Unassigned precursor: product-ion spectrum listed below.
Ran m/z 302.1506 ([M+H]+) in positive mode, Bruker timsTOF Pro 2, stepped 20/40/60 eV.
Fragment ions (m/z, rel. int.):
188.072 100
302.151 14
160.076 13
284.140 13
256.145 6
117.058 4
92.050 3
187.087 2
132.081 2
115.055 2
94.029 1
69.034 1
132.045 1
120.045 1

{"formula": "C16H19N3O3", "groups": "amide; lactam; benzene ring", "smiles": "O=C(NC1CCCNC1=O)c1cccc(NC(=O)C2CC2)c1"}
